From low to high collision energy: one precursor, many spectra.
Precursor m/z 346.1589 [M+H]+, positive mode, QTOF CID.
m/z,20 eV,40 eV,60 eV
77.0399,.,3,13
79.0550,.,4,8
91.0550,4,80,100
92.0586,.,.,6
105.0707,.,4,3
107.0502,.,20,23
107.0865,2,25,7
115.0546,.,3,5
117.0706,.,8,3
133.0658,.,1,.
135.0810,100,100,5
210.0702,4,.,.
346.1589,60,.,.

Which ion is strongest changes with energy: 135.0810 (C9H11O+) at the low end, 91.0550 (C7H7+) at the high end.
{"fragments": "135.0810 C9H11O+, 107.0865 C8H11+, 107.0502 C7H7O+, 91.0550 C7H7+, 77.0399 C6H5+", "formula": "C18H23N3O2S", "smiles": "CCOc1ccccc1CN1CCN(C(=O)c2cscn2)C(C)C1"}
